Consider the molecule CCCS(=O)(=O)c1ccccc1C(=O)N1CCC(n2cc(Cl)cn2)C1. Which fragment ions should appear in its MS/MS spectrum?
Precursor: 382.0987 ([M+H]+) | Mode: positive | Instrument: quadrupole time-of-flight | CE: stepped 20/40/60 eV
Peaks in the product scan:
- Major (above 30% of base peak): 168.996,211.043
- Moderate (5-30%): 104.026,382.099
- Minor (below 5%): 97.011,113.006,121.029,141.001
CCS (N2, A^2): 183.8
